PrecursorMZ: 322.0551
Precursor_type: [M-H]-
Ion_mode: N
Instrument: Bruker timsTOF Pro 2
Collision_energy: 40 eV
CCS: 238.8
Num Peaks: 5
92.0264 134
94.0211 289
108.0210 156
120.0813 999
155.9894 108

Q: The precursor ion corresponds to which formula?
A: C15H13FNO4S-
Q: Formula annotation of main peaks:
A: 120.0813 C8H10N-, 94.0211 C6H3F-, 92.0264 C6H4O-
Q: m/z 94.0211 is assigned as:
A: C6H3F-
Q: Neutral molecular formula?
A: C15H14FNO4S
Q: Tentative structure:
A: Cc1ccc(N(C)S(=O)(=O)c2ccc(F)c(C(=O)O)c2)cc1
